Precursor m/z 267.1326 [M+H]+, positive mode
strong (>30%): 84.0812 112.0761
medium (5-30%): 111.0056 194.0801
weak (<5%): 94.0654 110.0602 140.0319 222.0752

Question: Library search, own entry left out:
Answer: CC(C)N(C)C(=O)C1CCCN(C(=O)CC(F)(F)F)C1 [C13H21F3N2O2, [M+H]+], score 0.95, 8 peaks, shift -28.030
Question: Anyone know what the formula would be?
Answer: C11H17F3N2O2
Question: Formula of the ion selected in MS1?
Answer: C11H18F3N2O2+
Question: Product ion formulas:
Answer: 194.0801 C8H11F3NO+, 140.0319 C4H5F3NO+, 112.0761 C6H10NO+, 111.0056 C3H2F3O+, 94.0654 C6H8N+, 84.0812 C5H10N+
Question: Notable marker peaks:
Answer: 84.0812 = tetrahydropyridinium (piperidine type)
Question: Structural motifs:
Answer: amide; piperidine; trifluoromethyl
Question: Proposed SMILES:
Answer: CN(C)C(=O)C1CCCN(C(=O)CC(F)(F)F)C1
Question: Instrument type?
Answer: Bruker timsTOF Pro 2
Question: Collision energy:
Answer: 40 eV
